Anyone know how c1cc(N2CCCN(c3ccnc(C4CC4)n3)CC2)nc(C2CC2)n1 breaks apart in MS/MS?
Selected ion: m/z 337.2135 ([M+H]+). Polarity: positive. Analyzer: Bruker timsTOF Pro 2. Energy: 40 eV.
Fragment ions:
176.119 (100, C10H14N3+), 174.103 (50, C10H12N3+), 148.087 (48, C8H10N3+), 202.134 (24, C12H16N3+), 337.214 (13, C19H25N6+), 164.118 (12, C9H14N3+), 119.060 (9, C7H7N2+), 162.103 (7, C9H12N3+), 135.092 (5), 136.087 (3, C7H10N3+)
